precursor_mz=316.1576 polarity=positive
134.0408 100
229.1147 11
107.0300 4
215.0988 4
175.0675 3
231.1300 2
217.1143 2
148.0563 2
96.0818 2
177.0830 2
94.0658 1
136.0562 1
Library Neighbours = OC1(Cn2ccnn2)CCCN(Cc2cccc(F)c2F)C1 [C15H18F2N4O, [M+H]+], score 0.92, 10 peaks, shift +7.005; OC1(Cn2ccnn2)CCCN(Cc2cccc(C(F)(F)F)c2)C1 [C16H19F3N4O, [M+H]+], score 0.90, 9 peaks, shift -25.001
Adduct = [M+H]+
Neutral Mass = 315.1495
Candidate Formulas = C16H18FN5O (+2.5 ppm), C14H23FN3O2P (-2.8 ppm), C10H20F3N5O3 (-4.8 ppm), C14H28Cl2FNO (-9.1 ppm); 32 CHNOPSFCl formulas within 10 ppm
Formula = C16H18FN5O
Fragments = 229.1147 C14H14FN2+, 215.0988 C13H12FN2+, 134.0408 C8H5FN+, 107.0300 C7H4F+
Smiles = N#Cc1cc(F)ccc1CN1CCCC(O)(Cn2ccnn2)C1
Name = 5-fluoro-2-({3-hydroxy-3-[(1H-1,2,3-triazol-1-yl)methyl]piperidin-1-yl}methyl)benzonitrile
Instrument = Bruker timsTOF Pro 2
Collision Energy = 40 eV
Ccs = 167.3
